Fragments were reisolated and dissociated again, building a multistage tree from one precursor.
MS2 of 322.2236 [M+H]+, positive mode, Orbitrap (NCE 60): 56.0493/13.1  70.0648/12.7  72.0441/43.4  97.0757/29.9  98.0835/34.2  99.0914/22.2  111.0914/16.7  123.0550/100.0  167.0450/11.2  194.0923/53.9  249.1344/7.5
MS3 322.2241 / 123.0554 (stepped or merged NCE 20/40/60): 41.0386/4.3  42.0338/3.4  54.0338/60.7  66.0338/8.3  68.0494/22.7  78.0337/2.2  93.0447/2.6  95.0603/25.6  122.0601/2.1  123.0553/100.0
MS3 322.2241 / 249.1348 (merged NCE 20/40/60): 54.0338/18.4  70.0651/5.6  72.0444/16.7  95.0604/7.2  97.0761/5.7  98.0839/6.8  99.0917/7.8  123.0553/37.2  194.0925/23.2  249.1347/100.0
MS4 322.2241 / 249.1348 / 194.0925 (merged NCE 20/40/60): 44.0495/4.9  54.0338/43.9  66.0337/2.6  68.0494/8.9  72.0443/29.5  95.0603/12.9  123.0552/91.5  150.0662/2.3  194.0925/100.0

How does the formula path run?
C16H28N5O2+, minus C10H21N3O gives C6H7N2O+
C16H28N5O2+, minus C4H11N gives C12H17N4O2+, minus C3H5N gives C9H12N3O2+
{"formula": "C16H27N5O2", "smiles": "Cc1cc(C(=O)N2CCN(C)CC2)nn1CC(=O)NCC(C)C"}
